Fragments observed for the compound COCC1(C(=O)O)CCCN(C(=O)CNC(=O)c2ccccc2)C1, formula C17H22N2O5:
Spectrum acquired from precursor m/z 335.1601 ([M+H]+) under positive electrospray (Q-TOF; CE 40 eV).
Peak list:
77.0385 <14> "C6H5+", 81.0339 <3> "C5H5O+", 94.0654 <2> "C6H8N+", 96.0810 <29> "C6H10N+", 105.0337 <100> "C7H5O+",
113.0600 <2> "C6H9O2+", 124.0761 <81> "C7H10NO+", 127.0758 <3> "C7H11O2+", 128.1075 <16> "C7H14NO+", 134.0603 <6> "C8H8NO+",
156.1025 <26> "C8H14NO2+", 174.1132 <27> "C8H16NO3+"
